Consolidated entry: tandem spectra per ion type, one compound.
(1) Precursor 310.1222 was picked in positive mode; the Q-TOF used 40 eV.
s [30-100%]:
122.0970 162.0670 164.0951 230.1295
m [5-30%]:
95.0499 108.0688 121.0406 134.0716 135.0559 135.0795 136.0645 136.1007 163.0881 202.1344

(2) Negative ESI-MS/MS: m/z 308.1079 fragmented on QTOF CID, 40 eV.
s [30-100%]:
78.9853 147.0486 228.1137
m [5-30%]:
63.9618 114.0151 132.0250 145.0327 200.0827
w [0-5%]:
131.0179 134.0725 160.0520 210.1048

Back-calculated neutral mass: 309.1149 from 310.1222 as [M+H]+, 309.1152 from 308.1079 as [M-H]-.
formula	C14H19N3O3S
fragments	from the [M+H]+ precursor, 230.1295 C13H16N3O+, 202.1344 C12H16N3+, 162.0670 C8H8N3O+, 108.0688 C6H8N2+, 95.0499 C6H7O+
smiles	CS(=O)(=O)C1(C(=O)Nc2cnc(C3CC3)nc2)CCCC1
